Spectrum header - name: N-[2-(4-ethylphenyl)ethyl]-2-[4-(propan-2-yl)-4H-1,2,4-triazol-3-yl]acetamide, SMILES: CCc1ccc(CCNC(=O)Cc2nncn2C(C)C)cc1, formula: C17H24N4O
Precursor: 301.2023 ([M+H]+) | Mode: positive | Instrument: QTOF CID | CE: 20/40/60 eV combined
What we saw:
strong (>30%): 105.0705 133.1019 259.1561 301.2029
medium (5-30%): 79.0553 82.0410 91.0549 103.0549
CCS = 174.9
